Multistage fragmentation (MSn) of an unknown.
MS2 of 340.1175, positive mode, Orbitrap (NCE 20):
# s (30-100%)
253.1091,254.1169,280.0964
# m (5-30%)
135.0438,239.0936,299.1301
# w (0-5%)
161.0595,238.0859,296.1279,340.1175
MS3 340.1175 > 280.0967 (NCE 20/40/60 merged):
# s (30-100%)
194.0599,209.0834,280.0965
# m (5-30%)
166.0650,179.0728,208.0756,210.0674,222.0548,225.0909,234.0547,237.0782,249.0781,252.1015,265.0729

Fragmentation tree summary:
C19H18NO5+ -(C2H4O2)-> C17H14NO3+
Q: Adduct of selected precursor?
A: [M+H]+
Q: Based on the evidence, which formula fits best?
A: C19H17NO5
Q: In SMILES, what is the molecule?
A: COc1ccc(-c2noc(CC(=O)O)c2-c2ccc(OC)cc2)cc1
Q: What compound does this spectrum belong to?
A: mofezolac
